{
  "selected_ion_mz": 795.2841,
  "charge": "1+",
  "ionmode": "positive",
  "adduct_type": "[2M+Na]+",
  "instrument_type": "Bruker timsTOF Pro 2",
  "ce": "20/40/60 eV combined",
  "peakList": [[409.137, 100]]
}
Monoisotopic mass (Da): 386.1478. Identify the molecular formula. C20H22N2O6.
